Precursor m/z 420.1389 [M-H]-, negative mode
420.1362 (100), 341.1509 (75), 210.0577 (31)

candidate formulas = C23H23N3O3S (+0.4 ppm), C16H23N9OS2 (-1.2 ppm), C11H23F3N7O5P (+2.7 ppm), C18H23F4N3O2S (+3.5 ppm); 86 CHNOPSFCl formulas within 5 ppm
formula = C23H23N3O3S
smiles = CS(=O)(=O)N1CCCc2cc(C(=O)Nc3ccc(Cc4ccncc4)cc3)ccc21
instrument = Orbitrap ID-X
collision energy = NCE 20%
